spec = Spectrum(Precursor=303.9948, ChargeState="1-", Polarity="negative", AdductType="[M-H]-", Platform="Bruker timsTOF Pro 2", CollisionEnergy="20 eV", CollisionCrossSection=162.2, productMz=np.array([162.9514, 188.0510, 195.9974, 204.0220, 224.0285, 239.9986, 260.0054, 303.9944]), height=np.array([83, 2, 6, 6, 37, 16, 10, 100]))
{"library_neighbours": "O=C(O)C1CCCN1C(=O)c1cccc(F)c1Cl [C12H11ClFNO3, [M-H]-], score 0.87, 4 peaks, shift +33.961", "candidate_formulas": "C12H10Cl2FNO3 (-0.3 ppm), C15H9Cl2NO2 (+3.4 ppm), C9H11Cl2F2NO4 (-4.1 ppm), C10H9Cl2F4NO (+7.7 ppm), C7H6ClFN7O2P (+9.1 ppm); 64 CHNOPSFCl formulas within 10 ppm", "formula": "C12H10Cl2FNO3", "neutral_losses": "CO2 (carbon dioxide) to 260.0054", "groups": "carboxylic acid; amide; benzene ring; pyrrolidine; aryl fluoride; aryl chloride", "smiles": "Clc1cc(Cl)c(F)cc1C(=O)N1CCCC1C(=O)O", "name": "(2R)-1-(2,4-dichloro-5-fluorobenzoyl)pyrrolidine-2-carboxylic acid"}
